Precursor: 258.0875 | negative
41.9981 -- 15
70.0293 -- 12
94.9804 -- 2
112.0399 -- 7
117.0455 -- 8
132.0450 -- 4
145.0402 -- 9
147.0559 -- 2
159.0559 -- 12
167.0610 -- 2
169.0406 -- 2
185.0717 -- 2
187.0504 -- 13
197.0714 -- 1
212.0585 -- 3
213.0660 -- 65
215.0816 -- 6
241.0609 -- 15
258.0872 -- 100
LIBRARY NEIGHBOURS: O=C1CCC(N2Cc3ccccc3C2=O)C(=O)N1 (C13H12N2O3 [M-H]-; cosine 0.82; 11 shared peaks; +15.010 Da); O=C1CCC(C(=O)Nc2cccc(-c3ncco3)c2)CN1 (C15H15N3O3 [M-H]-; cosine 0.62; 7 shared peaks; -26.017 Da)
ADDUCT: [M-H]-
CANDIDATE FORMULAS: C7H14N7O2P (+0.5 ppm), C8H13F4N3O2 (+1.5 ppm), C13H13N3O3 (-3.5 ppm); 10 CHNOPSFCl formulas within 5 ppm
FORMULA: C13H13N3O3
NEUTRAL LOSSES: H3N (ammonia) to 241.0609, CH3NO (formamide (or NH3 + CO)) to 213.0660
NAME: Lenalidomide
SMILES: Nc1cccc2c1CN(C1CCC(=O)NC1=O)C2=O
INSTRUMENT: Orbitrap ID-X
COLLISION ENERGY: NCE 20/30/60 merged
